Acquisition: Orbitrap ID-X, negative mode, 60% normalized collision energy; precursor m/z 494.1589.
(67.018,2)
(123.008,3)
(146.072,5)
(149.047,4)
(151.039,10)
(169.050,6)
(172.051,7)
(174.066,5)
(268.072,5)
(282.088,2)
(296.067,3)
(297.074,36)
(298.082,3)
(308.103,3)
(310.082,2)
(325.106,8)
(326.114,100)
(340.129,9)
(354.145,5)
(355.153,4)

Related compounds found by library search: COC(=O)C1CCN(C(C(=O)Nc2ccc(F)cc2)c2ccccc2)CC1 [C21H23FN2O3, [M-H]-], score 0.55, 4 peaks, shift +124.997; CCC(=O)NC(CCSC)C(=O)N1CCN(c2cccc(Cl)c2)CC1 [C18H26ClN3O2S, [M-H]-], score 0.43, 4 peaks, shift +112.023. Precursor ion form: [M+HCOO]-. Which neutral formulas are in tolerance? C17H31F3NO5PS (-1.3 ppm), C21H27N3O6S (-3.0 ppm), C24H29ClFNO2S (+3.4 ppm), C12H30Cl2N9O3P (+4.6 ppm); 102 CHNOPSFCl formulas within 5 ppm. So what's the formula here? C21H27N3O6S. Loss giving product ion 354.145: C3H8O4S. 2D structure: CCOc1cc(C(=O)Nc2ccc3c(c2)N(C)S(=O)(=O)N3C)cc(OCC)c1OCC.
